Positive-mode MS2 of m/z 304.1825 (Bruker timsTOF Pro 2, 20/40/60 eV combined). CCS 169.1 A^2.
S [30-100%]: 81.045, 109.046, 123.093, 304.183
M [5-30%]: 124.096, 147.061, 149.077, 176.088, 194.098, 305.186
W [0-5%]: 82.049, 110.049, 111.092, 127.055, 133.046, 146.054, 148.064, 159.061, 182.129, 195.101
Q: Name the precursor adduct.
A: [M+H]+
Q: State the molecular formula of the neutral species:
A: C17H22FN3O
Q: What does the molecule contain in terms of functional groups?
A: alcohol; tertiary amine; benzene ring; pyrrolidine; imidazole; aryl fluoride
Q: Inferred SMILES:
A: CC(C)n1ccnc1CN1CC(O)CC1c1ccc(F)cc1
